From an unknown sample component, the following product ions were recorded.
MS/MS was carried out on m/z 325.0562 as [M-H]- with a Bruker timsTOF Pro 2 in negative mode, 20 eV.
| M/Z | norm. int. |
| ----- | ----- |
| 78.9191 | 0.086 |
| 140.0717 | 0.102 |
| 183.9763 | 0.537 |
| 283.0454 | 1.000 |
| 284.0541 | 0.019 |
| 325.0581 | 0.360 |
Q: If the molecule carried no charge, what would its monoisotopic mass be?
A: 326.0630
Q: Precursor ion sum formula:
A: C14H18BrN2O2-
Q: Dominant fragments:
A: 283.0454 C12H16BrN2O-; 183.9763 C7H7BrN-; 140.0717 C7H10NO2-; 78.9191 Br-
Q: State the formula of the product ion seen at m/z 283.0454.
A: C12H16BrN2O-
Q: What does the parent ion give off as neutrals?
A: C2H2O (ketene) to 283.0454
Q: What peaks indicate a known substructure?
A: 78.9191 = bromide
Q: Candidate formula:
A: C14H19BrN2O2
Q: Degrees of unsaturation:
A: 6
Q: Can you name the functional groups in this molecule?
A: amide, benzene ring, aryl bromide
Q: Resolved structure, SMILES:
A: CC(=O)NC(C(=O)Nc1ccc(Br)c(C)c1)C(C)C
